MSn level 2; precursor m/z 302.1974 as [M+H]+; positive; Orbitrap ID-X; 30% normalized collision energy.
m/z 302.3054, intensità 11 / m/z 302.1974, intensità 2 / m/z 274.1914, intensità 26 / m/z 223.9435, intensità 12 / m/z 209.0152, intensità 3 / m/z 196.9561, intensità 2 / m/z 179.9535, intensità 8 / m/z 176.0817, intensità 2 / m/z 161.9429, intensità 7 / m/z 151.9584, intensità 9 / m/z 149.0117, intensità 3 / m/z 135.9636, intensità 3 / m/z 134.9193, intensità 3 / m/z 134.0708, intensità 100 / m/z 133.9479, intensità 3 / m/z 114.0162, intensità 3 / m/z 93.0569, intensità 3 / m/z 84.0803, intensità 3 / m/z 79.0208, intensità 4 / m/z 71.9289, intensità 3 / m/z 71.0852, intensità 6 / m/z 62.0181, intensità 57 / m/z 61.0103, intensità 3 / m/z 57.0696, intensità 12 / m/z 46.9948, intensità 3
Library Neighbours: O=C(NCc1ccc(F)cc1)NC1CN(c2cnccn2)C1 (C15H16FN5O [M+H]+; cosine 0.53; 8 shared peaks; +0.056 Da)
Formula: C16H23N5O
Precursor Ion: C16H24N5O+
Diagnostic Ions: 57.0696 = butyl cation
Smiles: CC(CC(=O)Nc1ccccc1-c1nn[nH]n1)CC(C)(C)C
Name: 3,5,5-trimethyl-N-[2-(1H-tetraazol-5-yl)phenyl]hexanamide
